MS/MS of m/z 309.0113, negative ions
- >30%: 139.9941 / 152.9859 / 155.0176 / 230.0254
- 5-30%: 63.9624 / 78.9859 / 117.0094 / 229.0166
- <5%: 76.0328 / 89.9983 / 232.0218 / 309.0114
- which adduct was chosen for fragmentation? [M-H]-
- Which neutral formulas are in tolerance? C7H15FO8S2 (-2.1 ppm), C13H11ClN2O3S (+2.2 ppm), C7H12F2O9S (+5.1 ppm); 93 CHNOPSFCl formulas within 10 ppm
- Deduce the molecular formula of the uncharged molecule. C13H11ClN2O3S
- Annotated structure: CS(=O)(=O)c1ccc(C(=O)Nc2ccc(Cl)cn2)cc1
- Which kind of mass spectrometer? Bruker timsTOF Pro 2
- Collision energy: 40 eV
- Collision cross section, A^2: 170.8
